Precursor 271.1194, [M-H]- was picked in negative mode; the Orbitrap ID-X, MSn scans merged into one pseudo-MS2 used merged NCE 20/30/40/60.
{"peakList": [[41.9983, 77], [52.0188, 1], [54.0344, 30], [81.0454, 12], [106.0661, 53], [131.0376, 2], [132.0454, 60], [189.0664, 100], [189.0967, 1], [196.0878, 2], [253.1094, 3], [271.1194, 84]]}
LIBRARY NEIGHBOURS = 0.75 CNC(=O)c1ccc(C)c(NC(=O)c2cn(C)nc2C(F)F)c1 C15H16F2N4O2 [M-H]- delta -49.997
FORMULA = C14H16N4O2
FRAGMENTS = 253.1094 C14H13N4O-; 189.0664 C10H9N2O2-; 132.0454 C8H6NO-; 106.0661 C7H8N-; 81.0454 C4H5N2-; 41.9983 CNO-
DIAGNOSTIC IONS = 41.9983 = cyanate
SMILES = CNC(=O)c1ccc(C)c(NC(=O)c2ccnn2C)c1
